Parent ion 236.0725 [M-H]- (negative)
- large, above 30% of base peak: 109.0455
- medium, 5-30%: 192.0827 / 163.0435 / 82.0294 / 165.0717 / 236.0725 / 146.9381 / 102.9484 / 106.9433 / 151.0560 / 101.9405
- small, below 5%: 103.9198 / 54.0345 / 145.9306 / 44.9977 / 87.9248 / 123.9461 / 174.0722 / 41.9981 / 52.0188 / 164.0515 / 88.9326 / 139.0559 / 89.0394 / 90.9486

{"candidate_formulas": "C10H14F3NS (-0.5 ppm), C12H12FNO3 (-1.5 ppm), C7H13ClFN5O (+2.2 ppm), C6H13FN5O2P (+2.9 ppm), C15H11NO2 (+3.4 ppm); 8 CHNOPSFCl formulas within 5 ppm", "formula": "C12H12FNO3", "smiles": "c1c(F)cc(C)cc1C(=O)NC1(C(=O)O)CC1", "instrument": "Orbitrap ID-X", "collision_energy": "30% (normalized)"}
